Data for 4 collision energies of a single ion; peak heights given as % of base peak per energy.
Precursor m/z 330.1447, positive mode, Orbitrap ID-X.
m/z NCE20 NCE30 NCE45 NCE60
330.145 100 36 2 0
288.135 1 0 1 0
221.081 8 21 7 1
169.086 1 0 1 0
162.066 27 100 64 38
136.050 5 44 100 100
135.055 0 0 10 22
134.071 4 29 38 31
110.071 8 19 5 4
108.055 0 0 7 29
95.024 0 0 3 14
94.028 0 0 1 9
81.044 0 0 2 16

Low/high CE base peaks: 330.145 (C17H20N3O4+) / 136.050 (C6H6N3O+).
Adduct	[M+H]+
Fragments	221.081 C12H13O4+; 162.066 C8H8N3O+; 136.050 C6H6N3O+; 135.055 C7H7N2O+; 134.071 C7H8N3+; 110.071 C5H8N3+; 108.055 C5H6N3+
Formula	C17H19N3O4
Smiles	C1(c2cc(OC)c(OC)c(OC)c2)CC(=O)c2cnc(N)nc2C1
